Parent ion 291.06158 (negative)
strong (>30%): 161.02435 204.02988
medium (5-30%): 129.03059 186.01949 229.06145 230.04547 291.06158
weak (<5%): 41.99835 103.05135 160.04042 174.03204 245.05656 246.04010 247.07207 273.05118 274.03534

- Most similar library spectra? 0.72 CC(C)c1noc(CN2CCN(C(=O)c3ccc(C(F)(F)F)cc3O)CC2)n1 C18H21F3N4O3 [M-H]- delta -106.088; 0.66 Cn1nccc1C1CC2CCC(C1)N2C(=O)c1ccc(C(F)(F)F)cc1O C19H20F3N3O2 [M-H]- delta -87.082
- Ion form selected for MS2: [M-H]-
- Neutral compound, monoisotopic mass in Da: 292.0695
- MolecularFormula: C13H12N2O6
- Key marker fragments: 41.99835 = cyanate
- Report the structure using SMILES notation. c1(C(=O)NCC(N)C(=O)O)cc2ccc(O)cc2oc1=O
- Name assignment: HADA
- Which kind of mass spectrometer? Orbitrap ID-X
- Energy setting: 30% (normalized)
